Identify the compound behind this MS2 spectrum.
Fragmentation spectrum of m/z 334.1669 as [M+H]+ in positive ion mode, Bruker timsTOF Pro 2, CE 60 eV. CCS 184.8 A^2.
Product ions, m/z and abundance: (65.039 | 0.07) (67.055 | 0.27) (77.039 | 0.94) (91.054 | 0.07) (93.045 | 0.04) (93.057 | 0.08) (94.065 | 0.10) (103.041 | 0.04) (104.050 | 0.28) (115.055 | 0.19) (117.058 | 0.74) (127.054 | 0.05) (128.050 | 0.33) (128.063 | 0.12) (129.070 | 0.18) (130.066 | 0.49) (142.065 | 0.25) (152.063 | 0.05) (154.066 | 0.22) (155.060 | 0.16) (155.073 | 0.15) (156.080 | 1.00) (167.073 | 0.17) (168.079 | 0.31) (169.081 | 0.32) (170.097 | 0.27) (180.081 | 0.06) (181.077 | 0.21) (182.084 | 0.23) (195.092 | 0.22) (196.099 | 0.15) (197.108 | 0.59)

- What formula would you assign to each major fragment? 197.108 C13H13N2+; 195.092 C13H11N2+; 182.084 C12H10N2+; 104.050 C7H6N+; 77.039 C6H5+
- Which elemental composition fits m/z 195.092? C13H11N2+
- Which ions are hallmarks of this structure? 77.039 = phenyl
- What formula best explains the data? C19H19N5O
- Double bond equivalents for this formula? 13
- Functional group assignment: amide; benzene ring; pyrazole; pyrimidine
- Structure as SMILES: Cc1cc(C(=O)NCc2nn(-c3ccccc3)c3c2CCC3)ncn1
- What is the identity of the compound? 6-methyl-N-({1-phenyl-1H,4H,5H,6H-cyclopenta[c]pyrazol-3-yl}methyl)pyrimidine-4-carboxamide
